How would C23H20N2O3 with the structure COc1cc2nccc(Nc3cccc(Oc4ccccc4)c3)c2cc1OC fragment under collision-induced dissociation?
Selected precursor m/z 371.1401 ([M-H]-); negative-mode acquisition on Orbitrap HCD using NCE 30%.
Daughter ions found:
356.1147 / 100
371.1383 / 33
341.0912 / 18
355.1069 / 12
327.1119 / 2
